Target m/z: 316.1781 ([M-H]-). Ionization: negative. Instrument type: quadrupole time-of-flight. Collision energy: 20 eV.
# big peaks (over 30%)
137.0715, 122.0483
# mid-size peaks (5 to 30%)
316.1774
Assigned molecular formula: C16H23N5O2. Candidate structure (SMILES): COc1ncc(C)cc1NC(=O)NCCc1c(C)nn(C)c1C.
